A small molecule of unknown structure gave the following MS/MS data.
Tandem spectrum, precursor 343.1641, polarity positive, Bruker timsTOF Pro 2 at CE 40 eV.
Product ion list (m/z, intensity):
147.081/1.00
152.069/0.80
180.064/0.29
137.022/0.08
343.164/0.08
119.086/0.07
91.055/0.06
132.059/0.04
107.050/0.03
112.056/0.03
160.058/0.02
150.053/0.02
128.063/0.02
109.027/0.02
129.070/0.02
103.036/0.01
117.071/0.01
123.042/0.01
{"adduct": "[M+H]+", "formula": "C17H21F3N2O2", "groups": "amide, tertiary amine, benzene ring, pyrrolidine, trifluoromethyl", "smiles": "CN1CC(C(=O)NCCc2ccc3c(c2)CCO3)C(C(F)(F)F)C1"}
